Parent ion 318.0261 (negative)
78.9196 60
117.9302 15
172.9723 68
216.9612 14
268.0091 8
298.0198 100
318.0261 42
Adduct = [M-H]-
Formula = C11H15BrFN3O2
Fragments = 298.0198 C11H13BrN3O2-, 268.0091 C10H11BrN3O-, 172.9723 C5H6BrN2-, 78.9196 Br-
Smiles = C1C(F)CC(CO)N1C(=O)c1[nH]nc(CC)c1Br
Instrument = Bruker timsTOF Pro 2
Collision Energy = stepped 20/40/60 eV
Ccs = 162.0
